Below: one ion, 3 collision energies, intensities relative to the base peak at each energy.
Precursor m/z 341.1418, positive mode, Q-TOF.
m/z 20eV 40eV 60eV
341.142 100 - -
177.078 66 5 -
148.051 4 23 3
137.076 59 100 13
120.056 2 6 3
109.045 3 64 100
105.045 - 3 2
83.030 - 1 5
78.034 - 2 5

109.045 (C7H6F+) becomes the base peak at high energy, while 341.142 (C18H18FN4O2+) holds that role at low energy.
adduct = [M+H]+
formula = C18H17FN4O2
smiles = CC(C)(C(=O)NCc1nc(-c2ccccn2)no1)c1cccc(F)c1
